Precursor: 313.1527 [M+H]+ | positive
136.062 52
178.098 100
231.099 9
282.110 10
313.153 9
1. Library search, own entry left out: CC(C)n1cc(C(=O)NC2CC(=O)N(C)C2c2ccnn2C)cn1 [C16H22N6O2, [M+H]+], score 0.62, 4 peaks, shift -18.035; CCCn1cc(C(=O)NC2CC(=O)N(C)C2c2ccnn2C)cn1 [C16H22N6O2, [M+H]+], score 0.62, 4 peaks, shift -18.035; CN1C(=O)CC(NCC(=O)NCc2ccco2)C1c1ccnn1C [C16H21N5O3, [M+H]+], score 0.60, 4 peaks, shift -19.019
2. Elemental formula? C14H16N8O
3. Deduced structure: CN1C(=O)CC(Nc2nccn3cnnc23)C1c1ccnn1C
4. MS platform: Bruker timsTOF Pro 2
5. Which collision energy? 20 eV
6. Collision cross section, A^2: 170.3
